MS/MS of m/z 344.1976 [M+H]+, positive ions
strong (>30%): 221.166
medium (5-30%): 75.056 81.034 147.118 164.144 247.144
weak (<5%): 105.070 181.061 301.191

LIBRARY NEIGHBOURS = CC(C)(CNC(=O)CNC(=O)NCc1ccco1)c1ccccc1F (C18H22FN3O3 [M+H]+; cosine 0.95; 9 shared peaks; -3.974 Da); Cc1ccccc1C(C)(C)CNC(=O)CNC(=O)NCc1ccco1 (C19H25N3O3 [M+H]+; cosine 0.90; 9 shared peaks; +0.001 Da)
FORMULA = C19H25N3O3
GROUPS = amide, urea, benzene ring, furan
SMILES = CC(NC(=O)CNC(=O)NCc1ccco1)C(C)(C)c1ccccc1
INSTRUMENT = Bruker timsTOF Pro 2
COLLISION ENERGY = 20 eV
CCS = 185.0
